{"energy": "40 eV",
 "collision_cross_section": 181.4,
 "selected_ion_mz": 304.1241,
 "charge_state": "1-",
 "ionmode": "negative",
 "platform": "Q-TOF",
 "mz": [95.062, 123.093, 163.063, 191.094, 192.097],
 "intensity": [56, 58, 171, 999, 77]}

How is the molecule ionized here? [M-H]-
State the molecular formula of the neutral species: C14H19N5OS
Structure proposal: CCn1nc(C)c(C(=O)Nc2nc(C3(C)CC3)ns2)c1C
